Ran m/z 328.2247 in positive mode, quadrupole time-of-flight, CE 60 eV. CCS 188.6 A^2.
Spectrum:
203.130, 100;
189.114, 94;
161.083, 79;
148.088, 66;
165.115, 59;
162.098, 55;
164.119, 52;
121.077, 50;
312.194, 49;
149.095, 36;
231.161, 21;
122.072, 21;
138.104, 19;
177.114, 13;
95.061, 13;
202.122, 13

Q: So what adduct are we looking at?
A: [M+H]+
Q: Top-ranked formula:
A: C17H25N7
Q: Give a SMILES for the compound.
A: CC(C)c1nc2n(n1)CC(Nc1cc(N3CCCC3)ncn1)CC2
Q: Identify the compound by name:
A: N-[2-(propan-2-yl)-5H,6H,7H,8H-[1,2,4]triazolo[1,5-a]pyridin-6-yl]-6-(pyrrolidin-1-yl)pyrimidin-4-amine
